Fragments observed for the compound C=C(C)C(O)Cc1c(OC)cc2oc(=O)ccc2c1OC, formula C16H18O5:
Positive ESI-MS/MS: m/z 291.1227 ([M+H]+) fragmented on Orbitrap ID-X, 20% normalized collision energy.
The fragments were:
strong, > 30 %	291.123
medium, 5–30 %	220.073
weak, ≤ 5 %	259.096,205.049
